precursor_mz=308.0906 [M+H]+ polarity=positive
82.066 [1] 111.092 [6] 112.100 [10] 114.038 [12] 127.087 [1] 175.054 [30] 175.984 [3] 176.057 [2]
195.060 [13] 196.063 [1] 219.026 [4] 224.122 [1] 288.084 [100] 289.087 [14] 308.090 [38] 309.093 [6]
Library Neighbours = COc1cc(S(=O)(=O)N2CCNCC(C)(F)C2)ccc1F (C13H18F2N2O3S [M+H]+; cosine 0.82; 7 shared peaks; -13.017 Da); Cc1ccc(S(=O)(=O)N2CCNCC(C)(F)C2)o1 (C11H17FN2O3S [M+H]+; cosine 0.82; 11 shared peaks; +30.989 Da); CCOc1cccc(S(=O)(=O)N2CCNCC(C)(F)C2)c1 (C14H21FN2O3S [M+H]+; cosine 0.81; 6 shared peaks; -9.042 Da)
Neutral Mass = 307.0824
Candidate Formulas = C10H18Cl2F3N3 (+1.1 ppm), C11H18FN3O2S2 (+2.9 ppm), C13H19ClFNO2S (+7.9 ppm); 53 CHNOPSFCl formulas within 10 ppm
Formula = C11H18FN3O2S2
Smiles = Cc1nc(C)c(S(=O)(=O)N2CCNCC(C)(F)C2)s1
Instrument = Bruker timsTOF Pro 2
Collision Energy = 20 eV
Ccs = 165.9
